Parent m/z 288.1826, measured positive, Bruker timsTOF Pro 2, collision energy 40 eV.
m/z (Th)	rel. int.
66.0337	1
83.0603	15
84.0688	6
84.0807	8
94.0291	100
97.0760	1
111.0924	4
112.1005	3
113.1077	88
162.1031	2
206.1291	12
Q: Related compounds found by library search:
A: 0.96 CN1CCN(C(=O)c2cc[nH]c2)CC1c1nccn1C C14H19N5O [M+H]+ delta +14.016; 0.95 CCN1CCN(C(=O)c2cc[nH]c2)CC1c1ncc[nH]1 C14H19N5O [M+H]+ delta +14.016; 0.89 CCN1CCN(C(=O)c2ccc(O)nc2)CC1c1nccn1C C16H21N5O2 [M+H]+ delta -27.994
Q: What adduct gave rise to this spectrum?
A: [M+H]+
Q: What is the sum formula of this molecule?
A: C15H21N5O
Q: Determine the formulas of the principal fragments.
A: 206.1291 C11H16N3O+; 113.1077 C6H13N2+; 111.0924 C6H11N2+; 94.0291 C5H4NO+; 84.0807 C5H10N+; 84.0688 C4H8N2+; 83.0603 C4H7N2+
Q: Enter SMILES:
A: CCN1CCN(C(=O)c2cc[nH]c2)CC1c1nccn1C
